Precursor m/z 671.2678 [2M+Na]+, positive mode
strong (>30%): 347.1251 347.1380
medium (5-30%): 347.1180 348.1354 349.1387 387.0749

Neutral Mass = 324.1386
Formula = C18H17FN4O
Precursor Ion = C36H34F2N8NaO2+
Rdbe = 12
Instrument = Bruker timsTOF Pro 2
Collision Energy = 20 eV
Ccs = 253.2
